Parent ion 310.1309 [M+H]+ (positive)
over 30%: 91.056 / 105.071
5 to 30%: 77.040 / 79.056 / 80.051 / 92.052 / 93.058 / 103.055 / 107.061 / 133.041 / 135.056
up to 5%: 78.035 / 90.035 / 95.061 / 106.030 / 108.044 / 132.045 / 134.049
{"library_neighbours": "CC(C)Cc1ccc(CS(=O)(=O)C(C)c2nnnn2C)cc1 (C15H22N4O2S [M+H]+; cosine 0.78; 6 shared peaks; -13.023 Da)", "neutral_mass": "309.1226", "candidate_formulas": "C13H24FNO2S2 (+1.2 ppm), C14H20N3O3P (-2.0 ppm), C8H17ClFN9O (+2.5 ppm), C16H15N5O2 (+3.4 ppm); 32 CHNOPSFCl formulas within 10 ppm", "formula": "C16H15N5O2", "diagnostic_ions": "91.056 = benzyl/tropylium, 77.040 = phenyl", "smiles": "O=C(CCc1ccccc1)Nc1ccc(-n2nn[nH]c2=O)cc1", "instrument": "Bruker timsTOF Pro 2", "collision_energy": "60 eV", "ccs": "177.5"}
